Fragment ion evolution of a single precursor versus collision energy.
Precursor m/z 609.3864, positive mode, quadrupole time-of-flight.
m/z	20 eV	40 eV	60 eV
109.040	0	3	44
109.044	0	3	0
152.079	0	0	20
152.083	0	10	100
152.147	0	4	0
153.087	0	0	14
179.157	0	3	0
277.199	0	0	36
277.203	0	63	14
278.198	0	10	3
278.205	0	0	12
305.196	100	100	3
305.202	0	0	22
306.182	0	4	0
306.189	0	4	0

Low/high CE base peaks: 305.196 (C16H25N4O2+) / 152.083 (C7H10N3O+).
Adduct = [2M+H]+
Fragments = 305.196 C16H25N4O2+; 277.203 C15H25N4O+; 152.083 C7H10N3O+; 109.040 C5H5N2O+
Formula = C16H24N4O2
Smiles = Cc1nc(C(=O)N2CCNC(=O)C2CC2CCCCC2)c[nH]1
Name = 3-(cyclohexylmethyl)-4-(2-methyl-1H-imidazole-4-carbonyl)piperazin-2-one
